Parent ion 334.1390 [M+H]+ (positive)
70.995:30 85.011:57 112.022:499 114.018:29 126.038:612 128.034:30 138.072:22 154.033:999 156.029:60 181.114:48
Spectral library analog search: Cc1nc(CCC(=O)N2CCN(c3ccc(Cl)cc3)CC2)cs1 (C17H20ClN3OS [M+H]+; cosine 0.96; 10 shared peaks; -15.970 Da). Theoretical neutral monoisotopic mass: 333.1311. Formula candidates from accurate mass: C17H20FN3OS (+1.8 ppm), C8H21ClFN7O4 (-3.1 ppm), C10H17F2N9S (+6.5 ppm), C10H21F2N3O7 (-9.1 ppm); 53 CHNOPSFCl formulas within 10 ppm. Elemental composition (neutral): C17H20FN3OS. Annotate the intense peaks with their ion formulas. 181.114 C10H14FN2+, 154.033 C7H8NOS+, 126.038 C6H8NS+, 112.022 C5H6NS+. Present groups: amide, aniline nitrogen, benzene ring, piperazine, thiazole, aryl fluoride. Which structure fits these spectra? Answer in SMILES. C1CN(c2ccc(F)cc2)CCN1C(=O)CCc1csc(C)n1. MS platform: Bruker timsTOF Pro 2. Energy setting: 40 eV. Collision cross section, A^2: 183.6.
